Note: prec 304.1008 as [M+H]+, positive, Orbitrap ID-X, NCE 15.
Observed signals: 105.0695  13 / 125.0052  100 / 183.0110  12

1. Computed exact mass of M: 303.0929
2. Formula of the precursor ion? C16H18NO3S+
3. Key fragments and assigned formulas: 183.0110 C8H7O3S+, 125.0052 C6H5OS+, 105.0695 C8H9+
4. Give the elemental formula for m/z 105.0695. C8H9+
5. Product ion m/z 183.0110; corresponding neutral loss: C8H11N
6. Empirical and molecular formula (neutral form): C16H17NO3S
7. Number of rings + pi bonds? 9
8. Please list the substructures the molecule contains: ester, amide, benzene ring, thiophene
9. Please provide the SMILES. Cc1cccc(CNC(=O)COC(=O)c2ccc(C)s2)c1
